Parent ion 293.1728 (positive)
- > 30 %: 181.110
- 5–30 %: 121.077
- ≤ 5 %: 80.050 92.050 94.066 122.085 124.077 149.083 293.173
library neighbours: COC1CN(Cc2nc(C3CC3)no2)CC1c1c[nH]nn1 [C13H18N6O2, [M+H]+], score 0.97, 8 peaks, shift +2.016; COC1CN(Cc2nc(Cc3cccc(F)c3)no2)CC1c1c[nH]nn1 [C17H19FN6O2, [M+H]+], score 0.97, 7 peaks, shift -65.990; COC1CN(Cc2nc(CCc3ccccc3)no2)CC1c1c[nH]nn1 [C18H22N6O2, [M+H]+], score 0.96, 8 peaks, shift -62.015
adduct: [M+H]+
candidate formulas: C13H20N6O2 (+2.6 ppm), C11H25N4O3P (-3.1 ppm), C13H28N2OS2 (+4.2 ppm); 17 CHNOPSFCl formulas within 10 ppm
formula: C13H20N6O2
fragments: 181.110 C8H13N4O+, 149.083 C7H9N4+, 94.066 C6H8N+, 92.050 C6H6N+
smiles: COC1CN(Cc2nc(C(C)C)no2)CC1c1c[nH]nn1
instrument: Bruker timsTOF Pro 2
collision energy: 20/40/60 eV combined
ccs: 171.2
